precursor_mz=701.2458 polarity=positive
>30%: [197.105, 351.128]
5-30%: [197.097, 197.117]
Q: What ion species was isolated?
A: [2M+H]+
Q: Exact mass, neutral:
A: 350.1190
Q: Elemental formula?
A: C16H16F2N4O3
Q: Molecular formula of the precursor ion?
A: C32H33F4N8O6+
Q: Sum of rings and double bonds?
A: 10
Q: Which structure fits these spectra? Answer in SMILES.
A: Nc1nnc(C23COCC2CN(C(=O)Cc2c(F)cccc2F)C3)o1
Q: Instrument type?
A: Bruker timsTOF Pro 2
Q: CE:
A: 20/40/60 eV combined
Q: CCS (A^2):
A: 242.4
